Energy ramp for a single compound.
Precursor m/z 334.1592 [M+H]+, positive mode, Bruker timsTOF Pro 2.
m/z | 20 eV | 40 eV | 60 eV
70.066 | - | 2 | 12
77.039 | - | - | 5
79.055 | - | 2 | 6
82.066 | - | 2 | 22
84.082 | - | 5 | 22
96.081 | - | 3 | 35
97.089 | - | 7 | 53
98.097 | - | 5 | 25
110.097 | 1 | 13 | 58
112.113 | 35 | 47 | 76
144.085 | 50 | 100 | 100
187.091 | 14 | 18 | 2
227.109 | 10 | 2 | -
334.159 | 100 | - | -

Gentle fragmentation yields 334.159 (C17H24N3O2S+) as the main ion, while stronger fragmentation makes 144.085 (C7H14NS+) the main ion.
1. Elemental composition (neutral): C17H23N3O2S
2. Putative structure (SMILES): Cc1cccc(OCc2nnc(SCC3CCCN(C)C3)o2)c1
3. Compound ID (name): 1-methyl-3-[({5-[(3-methylphenoxy)methyl]-1,3,4-oxadiazol-2-yl}sulfanyl)methyl]piperidine
